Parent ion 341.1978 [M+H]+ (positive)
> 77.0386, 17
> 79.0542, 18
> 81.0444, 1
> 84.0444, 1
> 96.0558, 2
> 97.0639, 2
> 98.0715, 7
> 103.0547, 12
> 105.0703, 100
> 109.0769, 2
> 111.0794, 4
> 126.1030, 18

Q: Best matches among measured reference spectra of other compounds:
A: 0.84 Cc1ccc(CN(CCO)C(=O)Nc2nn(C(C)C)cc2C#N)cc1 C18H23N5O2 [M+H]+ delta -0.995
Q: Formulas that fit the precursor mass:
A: C19H24N4O2 (+1.8 ppm), C18H29ClN2O2 (-3.6 ppm), C13H26F2N4O4 (-5.0 ppm); 37 CHNOPSFCl formulas within 10 ppm
Q: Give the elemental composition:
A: C19H24N4O2
Q: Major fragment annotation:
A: 126.1030 C6H12N3+; 105.0703 C8H9+; 103.0547 C8H7+; 79.0542 C6H7+; 77.0386 C6H5+
Q: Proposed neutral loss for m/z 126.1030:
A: C13H13NO2
Q: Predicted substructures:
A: amide; lactam; benzene ring; pyrazole
Q: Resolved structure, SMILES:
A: Cc1ccc(CN2C(=O)CCC2C(=O)Nc2cc(CC)nn2C)cc1
Q: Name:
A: N-(3-ethyl-1-methyl-1H-pyrazol-5-yl)-1-[(4-methylphenyl)methyl]-5-oxopyrrolidine-2-carboxamide
Q: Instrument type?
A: Bruker timsTOF Pro 2
Q: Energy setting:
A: 60 eV
Q: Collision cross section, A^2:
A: 180.4
